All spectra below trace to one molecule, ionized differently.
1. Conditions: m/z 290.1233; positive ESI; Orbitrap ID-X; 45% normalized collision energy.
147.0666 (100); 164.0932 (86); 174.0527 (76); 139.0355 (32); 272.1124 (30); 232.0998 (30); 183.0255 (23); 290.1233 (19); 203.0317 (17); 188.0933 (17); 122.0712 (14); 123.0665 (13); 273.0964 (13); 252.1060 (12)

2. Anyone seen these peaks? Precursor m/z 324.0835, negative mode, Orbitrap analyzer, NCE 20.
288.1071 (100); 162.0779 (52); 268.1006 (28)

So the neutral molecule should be 289.1160 from 290.1233 as [M+H]+; 289.1141 from 324.0835 as [M+Cl]-.
1. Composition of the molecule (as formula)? C11H14F3N5O
2. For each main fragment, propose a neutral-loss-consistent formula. from the [M+H]+ precursor, 272.1124 C11H13F3N5+; 232.0998 C11H11FN5+; 188.0933 C9H10N5+; 164.0932 C7H10N5+; 147.0666 C7H7N4+
3. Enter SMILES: Cc1nc(NC(CO)CC(F)(F)F)c2cnn(C)c2n1
